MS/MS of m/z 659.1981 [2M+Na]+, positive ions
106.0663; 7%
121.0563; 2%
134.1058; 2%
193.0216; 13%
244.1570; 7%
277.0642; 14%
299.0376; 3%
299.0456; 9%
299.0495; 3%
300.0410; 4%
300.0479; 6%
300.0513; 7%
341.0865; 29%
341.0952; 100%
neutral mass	318.1038
formula	C16H18N2O3S
groups	ester; amide; benzene ring; thiazole
smiles	c1cc(C(=O)OC(C)C)ccc1NC(=O)Cc1csc(C)n1
instrument	Bruker timsTOF Pro 2
collision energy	60 eV
ccs	255.4
